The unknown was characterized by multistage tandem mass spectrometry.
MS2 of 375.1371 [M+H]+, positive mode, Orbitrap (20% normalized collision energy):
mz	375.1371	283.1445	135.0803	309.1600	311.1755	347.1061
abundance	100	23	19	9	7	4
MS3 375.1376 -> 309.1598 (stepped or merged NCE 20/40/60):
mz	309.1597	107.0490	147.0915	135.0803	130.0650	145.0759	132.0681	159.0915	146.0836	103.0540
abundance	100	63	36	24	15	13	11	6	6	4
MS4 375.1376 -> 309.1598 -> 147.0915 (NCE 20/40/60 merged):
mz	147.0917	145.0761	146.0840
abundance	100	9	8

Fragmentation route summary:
C19H23N2O4S+ -(H2O2S)-> C19H21N2O2+ -(C10H10O2)-> C9H11N2+
FORMULA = C19H22N2O4S
SMILES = c1cc(N2CCCS2(=O)=O)ccc1NC(=O)Cc1ccc(OCC)cc1
